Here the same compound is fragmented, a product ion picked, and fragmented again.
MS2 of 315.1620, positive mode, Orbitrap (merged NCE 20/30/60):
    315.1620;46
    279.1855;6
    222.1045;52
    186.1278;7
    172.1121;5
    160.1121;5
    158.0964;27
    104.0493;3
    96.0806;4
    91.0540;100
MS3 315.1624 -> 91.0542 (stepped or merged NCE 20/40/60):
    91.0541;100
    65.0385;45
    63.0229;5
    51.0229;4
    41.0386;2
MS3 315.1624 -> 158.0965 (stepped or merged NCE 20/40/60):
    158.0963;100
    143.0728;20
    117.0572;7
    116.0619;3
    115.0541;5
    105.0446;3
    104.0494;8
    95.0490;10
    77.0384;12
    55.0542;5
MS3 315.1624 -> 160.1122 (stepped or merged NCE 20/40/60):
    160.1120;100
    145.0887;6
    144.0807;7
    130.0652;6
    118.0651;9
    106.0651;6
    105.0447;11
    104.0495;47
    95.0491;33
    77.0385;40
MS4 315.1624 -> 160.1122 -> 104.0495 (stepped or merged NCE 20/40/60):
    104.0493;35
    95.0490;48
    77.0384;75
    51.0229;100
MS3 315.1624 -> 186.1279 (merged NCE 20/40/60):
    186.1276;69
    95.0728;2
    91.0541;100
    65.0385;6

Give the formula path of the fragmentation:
C19H24ClN2+ -(C12H17ClN2)-> C7H7+
C19H24ClN2+ -(C8H12ClN)-> C11H12N+
C19H24ClN2+ -(C8H10ClN)-> C11H14N+ -(C4H8)-> C7H6N+
C19H24ClN2+ -(C6H8ClN)-> C13H16N+
Question: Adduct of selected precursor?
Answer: [M+H]+
Question: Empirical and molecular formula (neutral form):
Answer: C19H23ClN2
Question: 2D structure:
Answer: ClC1(CNc2ccccc2)CCN(Cc2ccccc2)CC1
